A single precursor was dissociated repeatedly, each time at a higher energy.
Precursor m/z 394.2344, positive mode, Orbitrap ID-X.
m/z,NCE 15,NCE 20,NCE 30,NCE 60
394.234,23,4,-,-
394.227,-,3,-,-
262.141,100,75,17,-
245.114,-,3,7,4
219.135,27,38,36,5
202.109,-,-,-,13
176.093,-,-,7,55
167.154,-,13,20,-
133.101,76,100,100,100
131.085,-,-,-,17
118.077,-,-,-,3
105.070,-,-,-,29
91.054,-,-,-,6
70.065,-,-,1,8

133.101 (C10H13+) becomes the base peak at high energy, while 262.141 (C11H16N7O+) holds that role at low energy.
Adduct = [M+H]+
Formula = C21H27N7O
Smiles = Cc1cc(C)cc(C(C)NC(=O)N2CCN(c3ncnc4c3cnn4C)CC2)c1
Name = N-[1-(3,5-dimethylphenyl)ethyl]-4-{1-methyl-1H-pyrazolo[3,4-d]pyrimidin-4-yl}piperazine-1-carboxamide
